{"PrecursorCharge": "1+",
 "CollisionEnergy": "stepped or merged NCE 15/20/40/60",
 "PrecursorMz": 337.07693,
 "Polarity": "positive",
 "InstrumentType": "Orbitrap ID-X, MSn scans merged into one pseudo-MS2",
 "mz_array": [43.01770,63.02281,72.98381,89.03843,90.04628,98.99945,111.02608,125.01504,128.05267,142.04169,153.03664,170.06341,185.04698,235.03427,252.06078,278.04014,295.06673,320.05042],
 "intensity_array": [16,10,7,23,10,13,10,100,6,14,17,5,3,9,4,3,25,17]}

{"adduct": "[M+H]+", "neutral_mass": "336.0699", "formula": "C16H17ClN2O2S", "diagnostic_ions": "125.01504 = chlorobenzyl", "groups": "ketone; urea; benzene ring; thiophene; aryl chloride", "smiles": "c1cc(CCNC(=O)NCc2ccc(Cl)cc2)sc1C(C)=O"}
